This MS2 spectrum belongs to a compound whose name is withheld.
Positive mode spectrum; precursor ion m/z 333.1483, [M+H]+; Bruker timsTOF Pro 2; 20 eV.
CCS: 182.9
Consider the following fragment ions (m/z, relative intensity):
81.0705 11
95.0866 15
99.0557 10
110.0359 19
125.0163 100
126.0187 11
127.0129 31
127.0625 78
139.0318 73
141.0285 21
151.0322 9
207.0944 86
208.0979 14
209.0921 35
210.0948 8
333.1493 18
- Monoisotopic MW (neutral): 332.1404
- Formula, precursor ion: C17H22ClN4O+
- Note: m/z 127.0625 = C4H7N4O+
- Give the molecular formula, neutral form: C17H21ClN4O
- Give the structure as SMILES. Cc1n[nH]nc1C(=O)NC(c1cccc(Cl)c1)C1CCCCC1
